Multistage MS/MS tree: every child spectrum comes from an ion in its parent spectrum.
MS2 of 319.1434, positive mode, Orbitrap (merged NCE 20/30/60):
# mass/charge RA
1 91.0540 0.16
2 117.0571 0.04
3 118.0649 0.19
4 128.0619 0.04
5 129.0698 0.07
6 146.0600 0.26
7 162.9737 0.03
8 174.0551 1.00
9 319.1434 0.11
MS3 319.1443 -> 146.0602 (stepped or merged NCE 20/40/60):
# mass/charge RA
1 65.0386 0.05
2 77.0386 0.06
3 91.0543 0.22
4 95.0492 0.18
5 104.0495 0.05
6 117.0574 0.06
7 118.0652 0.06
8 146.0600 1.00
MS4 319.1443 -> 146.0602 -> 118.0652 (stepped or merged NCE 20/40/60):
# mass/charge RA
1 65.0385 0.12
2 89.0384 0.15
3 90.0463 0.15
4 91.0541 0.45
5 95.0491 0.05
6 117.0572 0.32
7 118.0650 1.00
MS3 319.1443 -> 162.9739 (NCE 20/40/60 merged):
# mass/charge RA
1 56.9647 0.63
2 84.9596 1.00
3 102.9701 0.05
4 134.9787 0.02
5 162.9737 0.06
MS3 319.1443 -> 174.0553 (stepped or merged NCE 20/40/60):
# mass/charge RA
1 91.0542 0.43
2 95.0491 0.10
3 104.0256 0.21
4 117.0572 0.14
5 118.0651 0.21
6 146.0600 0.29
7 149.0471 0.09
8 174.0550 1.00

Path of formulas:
C20H19N2O2+ -(C11H11NO)-> C9H8NO+ -(CO)-> C8H8N+
C20H19N2O2+ -(C10H11N)-> C10H8NO2+
1. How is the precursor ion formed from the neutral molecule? [M+H]+
2. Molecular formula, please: C20H18N2O2
3. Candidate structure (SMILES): COc1c(C(=O)N2CC=C(c3ccccc3)C2)[nH]c2ccccc12
